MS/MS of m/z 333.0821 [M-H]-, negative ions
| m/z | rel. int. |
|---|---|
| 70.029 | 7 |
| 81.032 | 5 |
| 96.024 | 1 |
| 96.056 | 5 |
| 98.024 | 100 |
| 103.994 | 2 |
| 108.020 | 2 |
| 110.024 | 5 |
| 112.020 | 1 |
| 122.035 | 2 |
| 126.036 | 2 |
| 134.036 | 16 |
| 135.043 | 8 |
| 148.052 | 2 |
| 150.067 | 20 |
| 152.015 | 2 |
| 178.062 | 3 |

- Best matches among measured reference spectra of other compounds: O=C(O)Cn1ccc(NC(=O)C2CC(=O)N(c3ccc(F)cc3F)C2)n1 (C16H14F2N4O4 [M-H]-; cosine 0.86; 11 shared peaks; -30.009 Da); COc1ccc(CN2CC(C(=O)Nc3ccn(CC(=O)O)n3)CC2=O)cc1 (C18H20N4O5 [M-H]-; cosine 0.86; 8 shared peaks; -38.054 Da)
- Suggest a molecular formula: C12H13F3N4O4
- MS2 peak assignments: 150.067 C7H8N3O-; 134.036 C6H4N3O-; 98.024 C4H4NO2-
- Inferred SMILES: O=C(O)Cn1ccc(NC(=O)C2CC(=O)N(CC(F)(F)F)C2)n1
- Best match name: 2-{3-[5-oxo-1-(2,2,2-trifluoroethyl)pyrrolidine-3-amido]-1H-pyrazol-1-yl}acetic acid
- Instrument: Bruker timsTOF Pro 2
- CE: 60 eV
- Collision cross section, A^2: 167.3
